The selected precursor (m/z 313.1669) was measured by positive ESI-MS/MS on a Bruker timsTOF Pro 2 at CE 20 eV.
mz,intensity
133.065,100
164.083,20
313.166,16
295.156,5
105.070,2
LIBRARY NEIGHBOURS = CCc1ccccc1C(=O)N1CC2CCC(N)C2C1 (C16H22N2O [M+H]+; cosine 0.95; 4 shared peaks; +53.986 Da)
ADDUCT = [M+H]+
FORMULA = C17H20N4O2
SMILES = CCc1ccc(C(=O)NC2CCN(c3cnn(C)c3)C2=O)cc1
